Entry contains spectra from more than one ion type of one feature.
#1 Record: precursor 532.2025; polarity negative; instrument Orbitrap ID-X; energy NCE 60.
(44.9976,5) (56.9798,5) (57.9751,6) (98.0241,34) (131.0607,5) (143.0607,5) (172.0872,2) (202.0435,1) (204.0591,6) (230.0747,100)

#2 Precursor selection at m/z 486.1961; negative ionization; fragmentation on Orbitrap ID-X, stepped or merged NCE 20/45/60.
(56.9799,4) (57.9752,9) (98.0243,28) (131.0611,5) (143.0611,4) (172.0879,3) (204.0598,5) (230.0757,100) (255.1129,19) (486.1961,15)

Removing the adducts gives 487.2043 from 532.2025 as [M+HCOO]-; 487.2034 from 486.1961 as [M-H]-.
{"formula": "C27H29N5O2S", "fragments": "from the [M+HCOO]- precursor, 230.0747 C12H12N3S-, 204.0591 C10H10N3S-, 98.0241 C4H4NO2-, 56.9798 C2HS-", "smiles": "Cc1ccc2[nH]cc(CCNC(=O)CCC(=O)N3CCSc4c3c(C)nn4-c3ccccc3)c2c1"}
